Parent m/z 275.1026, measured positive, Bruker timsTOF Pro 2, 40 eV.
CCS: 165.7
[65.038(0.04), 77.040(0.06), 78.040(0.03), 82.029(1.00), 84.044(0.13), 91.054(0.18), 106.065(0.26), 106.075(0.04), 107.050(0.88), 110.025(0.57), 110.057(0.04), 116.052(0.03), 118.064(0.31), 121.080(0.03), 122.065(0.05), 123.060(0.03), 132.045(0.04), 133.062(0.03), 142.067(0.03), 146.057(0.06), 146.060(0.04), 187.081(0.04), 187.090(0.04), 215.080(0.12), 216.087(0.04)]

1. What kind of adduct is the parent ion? [M+H]+
2. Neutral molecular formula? C14H14N2O4
3. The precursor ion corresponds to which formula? C14H15N2O4+
4. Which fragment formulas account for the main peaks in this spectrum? 146.060 C9H8NO+, 118.064 C8H8N+, 110.025 C5H4NO2+, 106.065 C7H8N+, 91.054 C7H7+, 84.044 C4H6NO+, 82.029 C4H4NO+, 77.040 C6H5+
5. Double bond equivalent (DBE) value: 9
6. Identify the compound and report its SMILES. Cc1cc(C(=O)Nc2ccc(CCC(=O)O)cc2)on1
7. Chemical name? 3-[4-(3-methyl-1,2-oxazole-5-amido)phenyl]propanoic acid
